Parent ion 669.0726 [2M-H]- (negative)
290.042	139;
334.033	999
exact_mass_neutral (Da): 335.0394
Based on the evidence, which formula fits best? C13H15ClFNO4S
Instrument: Bruker timsTOF Pro 2
Energy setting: 20 eV
Collision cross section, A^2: 233.9
